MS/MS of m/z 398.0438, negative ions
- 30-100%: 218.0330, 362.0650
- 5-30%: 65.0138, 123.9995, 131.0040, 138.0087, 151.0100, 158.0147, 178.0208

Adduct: [M+Cl]-
Formula: C16H9F4N5O
Smiles: N#Cc1ccc(NC(=O)c2cc3nc(C(F)F)cc(C(F)F)n3n2)cc1
Instrument: Orbitrap ID-X
Collision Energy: NCE 15/20/60 merged
